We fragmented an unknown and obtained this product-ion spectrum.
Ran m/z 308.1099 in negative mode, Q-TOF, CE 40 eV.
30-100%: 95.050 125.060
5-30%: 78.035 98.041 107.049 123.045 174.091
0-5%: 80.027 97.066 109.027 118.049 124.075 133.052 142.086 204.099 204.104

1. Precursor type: [M-H]-
2. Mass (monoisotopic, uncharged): 309.1188
3. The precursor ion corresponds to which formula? C13H17F3NO4-
4. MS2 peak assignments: 174.091 C11H12NO-, 125.060 C7H9O2-, 123.045 C7H7O2-, 109.027 C4H4F3-, 107.049 C7H7O-, 97.066 C6H9O-, 95.050 C6H7O-, 78.035 C5H4N-
5. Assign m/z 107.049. C7H7O-
6. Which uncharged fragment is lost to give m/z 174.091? C2H5F3O3
7. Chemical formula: C13H18F3NO4
8. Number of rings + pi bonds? 4
9. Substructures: carboxylic acid, amide, pyrrolidine, trifluoromethyl
10. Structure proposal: O=C(CC1CCCCO1)N1CCC(C(=O)O)(C(F)(F)F)C1
